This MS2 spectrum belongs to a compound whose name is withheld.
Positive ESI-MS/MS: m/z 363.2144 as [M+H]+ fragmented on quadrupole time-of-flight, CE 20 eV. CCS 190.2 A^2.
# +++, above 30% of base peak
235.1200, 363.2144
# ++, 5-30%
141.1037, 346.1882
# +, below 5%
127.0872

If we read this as [M+H]+, the neutral should be 363.2144 - 1.0073 = 362.2071 Da.
Candidates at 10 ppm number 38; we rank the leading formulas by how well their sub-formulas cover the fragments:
C17H26N6O3 +1.3 ppm, 100%
C14H27FN6O4 -1.8 ppm, 100%
C17H34N2O2S2 +2.6 ppm, 100%
C15H31N4O4P -3.2 ppm, 100%
Equal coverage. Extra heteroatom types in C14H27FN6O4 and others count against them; C17H26N6O3 stands (+1.3 ppm, RDBE 8).
Assigned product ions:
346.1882 C17H24N5O3+, loss of ammonia (H3N)
235.1200 C11H15N4O2+, loss of C6H12N2O
141.1037 C7H13N2O+, loss of C10H14N4O2
Fragment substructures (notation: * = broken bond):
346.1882 *C(=O)C1CCN(Cc2nc3c(c(=O)[nH]c(=O)n3CCCC)n2C)CC1
235.1200 *Cc1nc2c(c(=O)[nH]c(=O)n2CCCC)n1C
141.1037 *CN1CCC(C(N)=O)CC1
Pretty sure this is 1-[(3-butyl-7-methyl-2,6-dioxo-2,3,6,7-tetrahydro-1H-purin-8-yl)methyl]piperidine-4-carboxamide, C17H26N6O3, SMILES CCCCn1c(=O)[nH]c(=O)c2c1nc(CN1CCC(C(N)=O)CC1)n2C.
